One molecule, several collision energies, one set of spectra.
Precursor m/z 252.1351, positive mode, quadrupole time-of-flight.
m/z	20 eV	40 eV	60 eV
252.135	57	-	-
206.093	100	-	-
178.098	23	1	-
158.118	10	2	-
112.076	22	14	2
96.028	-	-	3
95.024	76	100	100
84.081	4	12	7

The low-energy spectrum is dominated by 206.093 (C10H12N3O2+), the high-energy spectrum by 95.024 (C4H3N2O+).
Adduct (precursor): [M+H]+. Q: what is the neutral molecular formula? C12H17N3O3. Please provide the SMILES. CCOC(=O)C1CCCN(C(=O)c2cc[nH]n2)C1.
